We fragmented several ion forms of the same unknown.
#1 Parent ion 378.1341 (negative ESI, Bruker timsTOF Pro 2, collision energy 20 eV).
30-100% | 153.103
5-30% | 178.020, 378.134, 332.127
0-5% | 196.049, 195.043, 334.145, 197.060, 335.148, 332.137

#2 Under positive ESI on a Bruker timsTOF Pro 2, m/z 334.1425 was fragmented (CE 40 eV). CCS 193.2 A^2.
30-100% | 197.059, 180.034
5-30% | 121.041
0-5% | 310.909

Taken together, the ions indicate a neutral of 333.1359 from 378.1341 as [M+HCOO]-; 333.1352 from 334.1425 as [M+H]+.
1. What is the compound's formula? C16H20ClN5O
2. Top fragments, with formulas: from the [M+H]+ precursor, 197.059 C8H10ClN4+, 180.034 C8H7ClN3+
3. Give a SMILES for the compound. C(Cc1cnc2c(Cl)cnn2c1)NC(=O)NC1CC=CCC1C
